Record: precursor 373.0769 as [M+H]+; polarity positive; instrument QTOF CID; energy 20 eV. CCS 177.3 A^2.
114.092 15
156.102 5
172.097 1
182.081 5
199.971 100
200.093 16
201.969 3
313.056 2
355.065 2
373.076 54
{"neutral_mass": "372.0685", "formula": "C15H21BrN2O4", "smiles": "CCn1cc(Br)cc1C(=O)N(CCC(=O)O)CC1CCCO1"}
